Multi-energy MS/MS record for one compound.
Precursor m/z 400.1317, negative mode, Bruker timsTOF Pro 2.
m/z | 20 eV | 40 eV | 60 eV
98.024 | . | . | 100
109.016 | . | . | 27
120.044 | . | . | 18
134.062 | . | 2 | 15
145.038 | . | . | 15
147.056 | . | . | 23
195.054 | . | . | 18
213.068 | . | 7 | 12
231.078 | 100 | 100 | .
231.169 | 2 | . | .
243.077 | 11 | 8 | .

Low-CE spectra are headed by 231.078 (C12H11N2O3-); high-CE spectra are headed by 98.024 (C4H4NO2-).
{"adduct": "[M+HCOO]-", "formula": "C19H18FN3O3", "smiles": "NC(=O)c1cccc(CNC(=O)C2CC(=O)N(c3ccccc3F)C2)c1"}
